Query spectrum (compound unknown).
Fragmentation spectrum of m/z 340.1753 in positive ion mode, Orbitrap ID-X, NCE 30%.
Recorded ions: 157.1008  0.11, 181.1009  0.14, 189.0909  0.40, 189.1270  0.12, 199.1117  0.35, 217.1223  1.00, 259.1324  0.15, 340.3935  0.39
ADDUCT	[M+NH4]+
FORMULA	C17H22O6
SMILES	C=C1CCC2C(OC(=O)C2(O)COC(C)=O)C2C(=C)C(O)CC12
NAME	Solstitialin A 13-acetate
